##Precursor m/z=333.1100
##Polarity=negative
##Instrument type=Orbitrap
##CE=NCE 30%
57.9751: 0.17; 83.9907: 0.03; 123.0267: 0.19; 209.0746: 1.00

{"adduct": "[M-H]-", "candidate_formulas": "C17H22N2OS2 (-0.2 ppm), C9H15F5N6O2 (-1.2 ppm), C17H14N6O2 (-1.6 ppm), C19H23ClOS (+4.4 ppm); 39 CHNOPSFCl formulas within 5 ppm", "formula": "C17H22N2OS2", "smiles": "O=C1C(CSCc2ccccc2)NC(=S)N1C1CCCCC1"}
